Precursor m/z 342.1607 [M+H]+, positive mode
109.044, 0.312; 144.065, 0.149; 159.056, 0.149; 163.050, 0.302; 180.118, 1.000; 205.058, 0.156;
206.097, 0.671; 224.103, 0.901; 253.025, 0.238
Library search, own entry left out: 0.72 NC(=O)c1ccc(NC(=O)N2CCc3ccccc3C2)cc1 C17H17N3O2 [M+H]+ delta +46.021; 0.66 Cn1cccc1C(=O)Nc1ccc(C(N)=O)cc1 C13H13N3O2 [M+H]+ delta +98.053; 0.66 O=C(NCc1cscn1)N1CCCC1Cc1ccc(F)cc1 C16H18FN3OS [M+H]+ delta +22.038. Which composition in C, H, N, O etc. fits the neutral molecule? C19H20FN3O2. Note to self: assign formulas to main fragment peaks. 206.097 C12H13FNO+; 180.118 C11H15FN+; 163.050 C8H7N2O2+; 159.056 C9H7N2O+; 109.044 C7H6F+. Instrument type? Orbitrap ID-X. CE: NCE 30.
